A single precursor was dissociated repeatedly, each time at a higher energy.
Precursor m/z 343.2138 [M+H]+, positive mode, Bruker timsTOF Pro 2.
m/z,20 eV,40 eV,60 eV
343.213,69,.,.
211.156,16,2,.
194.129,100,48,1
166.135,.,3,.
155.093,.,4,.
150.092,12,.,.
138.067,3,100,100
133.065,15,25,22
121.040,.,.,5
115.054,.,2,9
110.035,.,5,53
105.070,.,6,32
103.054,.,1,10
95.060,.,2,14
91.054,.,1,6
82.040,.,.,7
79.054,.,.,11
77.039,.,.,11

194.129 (C10H16N3O+) rules the low-energy spectrum, and 138.067 (C6H8N3O+) rules the high-energy one.
Which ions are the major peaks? 211.156 C10H19N4O+, 194.129 C10H16N3O+, 150.092 C9H12NO+, 138.067 C6H8N3O+, 133.065 C9H9O+, 105.070 C8H9+, 103.054 C8H7+, 95.060 C5H7N2+. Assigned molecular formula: C19H26N4O2. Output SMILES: CCc1c(NC(=O)NC2c3ccccc3CC2O)cnn1CC(C)C.
